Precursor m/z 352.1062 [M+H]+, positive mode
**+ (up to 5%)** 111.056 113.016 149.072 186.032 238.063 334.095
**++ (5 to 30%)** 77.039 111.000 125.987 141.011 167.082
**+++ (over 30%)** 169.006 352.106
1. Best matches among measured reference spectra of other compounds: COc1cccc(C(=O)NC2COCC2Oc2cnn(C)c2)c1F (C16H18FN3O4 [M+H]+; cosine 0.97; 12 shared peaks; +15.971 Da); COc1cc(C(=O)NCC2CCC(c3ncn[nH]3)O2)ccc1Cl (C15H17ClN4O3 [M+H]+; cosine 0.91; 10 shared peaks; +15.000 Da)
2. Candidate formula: C16H18ClN3O4
3. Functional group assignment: amide, methoxy, benzene ring, pyrazole, aryl chloride
4. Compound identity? 3-chloro-5-methoxy-N-[(3S,4S)-4-[(1-methyl-1H-pyrazol-4-yl)oxy]oxolan-3-yl]benzamide
5. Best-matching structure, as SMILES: COc1cc(Cl)cc(C(=O)NC2COCC2Oc2cnn(C)c2)c1
6. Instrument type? Bruker timsTOF Pro 2
7. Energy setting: stepped 20/40/60 eV
8. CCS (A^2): 182.7
